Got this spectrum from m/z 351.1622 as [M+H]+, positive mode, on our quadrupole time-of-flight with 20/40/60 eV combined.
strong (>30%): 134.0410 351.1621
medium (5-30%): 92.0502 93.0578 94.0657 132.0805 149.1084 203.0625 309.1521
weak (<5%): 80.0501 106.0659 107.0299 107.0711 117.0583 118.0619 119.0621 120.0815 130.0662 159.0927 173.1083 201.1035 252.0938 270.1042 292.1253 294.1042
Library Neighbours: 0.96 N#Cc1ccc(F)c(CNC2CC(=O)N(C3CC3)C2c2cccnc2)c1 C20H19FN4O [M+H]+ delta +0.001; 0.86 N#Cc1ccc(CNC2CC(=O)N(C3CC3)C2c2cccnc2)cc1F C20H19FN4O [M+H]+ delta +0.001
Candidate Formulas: C20H19FN4O (+1.8 ppm), C19H27ClN2S (-9.8 ppm), C13H26ClF3N2O3 (-9.9 ppm); 63 CHNOPSFCl formulas within 10 ppm
Formula: C20H19FN4O
Fragments: 309.1521 C18H18FN4+, 203.0625 C11H8FN2O+, 134.0410 C8H5FN+, 132.0805 C9H10N+, 107.0299 C7H4F+
Smiles: N#Cc1cc(CNC2CC(=O)N(C3CC3)C2c2cccnc2)ccc1F
